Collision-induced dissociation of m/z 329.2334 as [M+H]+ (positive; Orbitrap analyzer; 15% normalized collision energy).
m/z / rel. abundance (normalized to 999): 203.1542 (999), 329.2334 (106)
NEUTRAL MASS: 328.2263
CANDIDATE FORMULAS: C19H28N4O (-0.6 ppm), C11H30ClFN8 (-1.4 ppm), C18H32O5 (+3.5 ppm), C16H29FN4O2 (-4.1 ppm); 8 CHNOPSFCl formulas within 5 ppm
FORMULA: C19H28N4O
SMILES: CC(c1nc(C(C)(C)C)no1)N1CC(CN)C(c2ccccc2)C1
